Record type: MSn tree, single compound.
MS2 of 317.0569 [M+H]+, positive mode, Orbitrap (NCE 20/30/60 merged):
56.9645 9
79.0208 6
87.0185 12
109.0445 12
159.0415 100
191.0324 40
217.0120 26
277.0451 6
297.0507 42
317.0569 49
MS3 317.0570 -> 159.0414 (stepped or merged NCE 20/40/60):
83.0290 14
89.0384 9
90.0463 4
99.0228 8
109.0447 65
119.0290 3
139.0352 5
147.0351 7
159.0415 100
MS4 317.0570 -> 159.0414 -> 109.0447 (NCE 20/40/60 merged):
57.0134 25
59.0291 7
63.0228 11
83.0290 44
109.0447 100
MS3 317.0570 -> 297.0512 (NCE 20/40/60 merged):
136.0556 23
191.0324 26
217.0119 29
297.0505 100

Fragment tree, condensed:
C13H12F3N2O2S+ -(C5H6N2O2S)-> C8H6F3+ -(CF2)-> C7H6F+
C13H12F3N2O2S+ -(FH)-> C13H11F2N2O2S+
Formula	C13H11F3N2O2S
Smiles	c1(=O)[nH]c(CSCc2cccc(C(F)(F)F)c2)cc(=O)[nH]1
